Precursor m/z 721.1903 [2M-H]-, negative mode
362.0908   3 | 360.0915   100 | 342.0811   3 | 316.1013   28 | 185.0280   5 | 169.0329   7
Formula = C18H19NO5S
Smiles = Cc1cc(S(=O)(=O)N2CC(O)Cc3ccccc32)cc(C(=O)O)c1C
Name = 5-[(3-hydroxy-1,2,3,4-tetrahydroquinolin-1-yl)sulfonyl]-2,3-dimethylbenzoic acid
Instrument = Bruker timsTOF Pro 2
Collision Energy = 40 eV
Ccs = 250.7
